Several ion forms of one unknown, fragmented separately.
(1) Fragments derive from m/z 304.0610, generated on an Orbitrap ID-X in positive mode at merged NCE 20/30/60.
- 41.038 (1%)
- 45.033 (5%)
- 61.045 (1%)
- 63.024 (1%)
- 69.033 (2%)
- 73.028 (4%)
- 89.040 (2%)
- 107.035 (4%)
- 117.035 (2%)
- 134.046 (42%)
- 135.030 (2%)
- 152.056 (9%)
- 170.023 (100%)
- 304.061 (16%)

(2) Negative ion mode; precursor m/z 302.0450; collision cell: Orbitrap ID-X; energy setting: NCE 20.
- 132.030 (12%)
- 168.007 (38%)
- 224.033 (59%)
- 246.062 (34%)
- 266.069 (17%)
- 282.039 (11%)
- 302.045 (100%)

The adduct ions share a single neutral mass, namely 303.0537 from 304.0610 as [M+H]+, 303.0523 from 302.0450 as [M-H]-.
{"formula": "C10H11ClFN5O3", "fragments": "from the [M-H]- precursor, 266.069 C10H9FN5O3-; 246.062 C10H8N5O3-; 224.033 C8H7ClN5O-; 168.007 C5H3ClN5-; 132.030 C5H2N5-", "name": "Clofarabine", "smiles": "Nc1nc(Cl)nc2c1ncn2C1OC(CO)C(O)C1F"}
